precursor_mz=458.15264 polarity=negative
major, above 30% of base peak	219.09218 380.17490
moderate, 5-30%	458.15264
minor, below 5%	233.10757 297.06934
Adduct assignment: [M-H]-
Computed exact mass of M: 459.1617
Empirical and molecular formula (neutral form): C26H25N3O3S
Which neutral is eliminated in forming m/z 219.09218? C11H13NO3S
Annotated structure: CCC(NC(=O)c1c(NS(C)(=O)=O)c(-c2ccccc2)nc2ccccc12)c1ccccc1
Common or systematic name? Pavinetant
Instrument: Orbitrap ID-X
Collision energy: NCE 30
